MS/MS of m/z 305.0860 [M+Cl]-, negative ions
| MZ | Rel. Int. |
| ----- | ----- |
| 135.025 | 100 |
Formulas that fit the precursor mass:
C16H15FN2O (-0.9 ppm), C18H19Cl (-3.4 ppm), C9H12F2N8 (+4.8 ppm); 11 CHNOPSFCl formulas within 5 ppm
So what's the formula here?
C16H15FN2O
Which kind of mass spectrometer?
Orbitrap ID-X
Collision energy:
60% (normalized)
